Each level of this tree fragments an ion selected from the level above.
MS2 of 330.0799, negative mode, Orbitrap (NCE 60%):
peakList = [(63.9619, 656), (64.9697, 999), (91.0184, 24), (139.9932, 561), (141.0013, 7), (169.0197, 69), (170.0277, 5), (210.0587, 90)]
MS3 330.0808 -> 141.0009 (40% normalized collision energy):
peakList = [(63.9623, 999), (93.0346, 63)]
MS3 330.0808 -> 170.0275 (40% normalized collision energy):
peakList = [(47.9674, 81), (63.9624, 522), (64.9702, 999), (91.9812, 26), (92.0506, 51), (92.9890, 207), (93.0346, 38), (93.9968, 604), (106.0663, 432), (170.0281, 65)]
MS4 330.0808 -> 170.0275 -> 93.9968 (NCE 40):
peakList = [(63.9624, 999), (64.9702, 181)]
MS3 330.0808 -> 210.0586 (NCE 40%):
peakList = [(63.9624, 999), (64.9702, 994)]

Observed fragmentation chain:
C17H16NO4S- -(C11H11NO2)-> C6H5O2S-
C17H16NO4S- -(C10H8O2)-> C7H8NO2S- -(C6H4)-> CH4NO2S-
C17H16NO4S- -(C7H4O2)-> C10H12NO2S-
Which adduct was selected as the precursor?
[M-H]-
Elemental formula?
C17H17NO4S
Top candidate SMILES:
CN(C1CCc2ccccc21)S(=O)(=O)c1ccc(C(=O)O)cc1
